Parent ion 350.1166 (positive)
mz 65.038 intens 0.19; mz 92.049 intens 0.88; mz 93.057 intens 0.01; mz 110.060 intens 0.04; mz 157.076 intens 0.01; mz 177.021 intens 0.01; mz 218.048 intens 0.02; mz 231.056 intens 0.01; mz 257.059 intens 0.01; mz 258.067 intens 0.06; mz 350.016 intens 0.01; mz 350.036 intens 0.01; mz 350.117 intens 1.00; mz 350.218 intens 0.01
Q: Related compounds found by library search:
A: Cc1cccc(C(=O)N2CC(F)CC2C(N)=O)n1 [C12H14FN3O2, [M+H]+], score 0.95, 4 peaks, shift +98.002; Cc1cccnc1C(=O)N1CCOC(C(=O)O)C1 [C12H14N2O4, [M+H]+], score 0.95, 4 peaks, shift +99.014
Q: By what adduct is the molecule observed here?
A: [M+H]+
Q: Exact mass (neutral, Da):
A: 349.1094
Q: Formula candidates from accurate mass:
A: C19H16ClN5 (-0.3 ppm), C16H25ClFNS2 (-2.2 ppm), C22H14F3N (+4.3 ppm); 45 CHNOPSFCl formulas within 5 ppm
Q: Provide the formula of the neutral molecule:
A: C19H16ClN5
Q: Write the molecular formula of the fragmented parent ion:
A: C19H17ClN5+
Q: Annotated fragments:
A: 258.067 C13H11ClN4+; 92.049 C6H6N+
Q: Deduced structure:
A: Cc1cc(NCc2cccnc2)n2ncc(-c3ccc(Cl)cc3)c2n1
Q: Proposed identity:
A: 3-(4-chlorophenyl)-5-methyl-N-(pyridin-3-ylmethyl)pyrazolo[1,5-a]pyrimidin-7-amine
Q: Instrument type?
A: Orbitrap ID-X, MSn scans merged into one pseudo-MS2
Q: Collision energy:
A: stepped or merged NCE 15/20/40/45/60
